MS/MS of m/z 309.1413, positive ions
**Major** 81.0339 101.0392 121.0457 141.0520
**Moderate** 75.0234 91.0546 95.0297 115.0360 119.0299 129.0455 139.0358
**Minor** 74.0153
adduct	[M+H]+
formula	C16H18F2N2O2
fragments	141.0520 C8H7F2+, 115.0360 C6H5F2+, 91.0546 C7H7+, 81.0339 C5H5O+, 75.0234 C6H3+
rdbe	8
name	2-{[1-(3,4-difluorophenyl)ethyl](methyl)amino}-N-[(furan-2-yl)methyl]acetamide
smiles	CC(c1ccc(F)c(F)c1)N(C)CC(=O)NCc1ccco1
instrument	Bruker timsTOF Pro 2
collision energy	60 eV
ccs	170.7
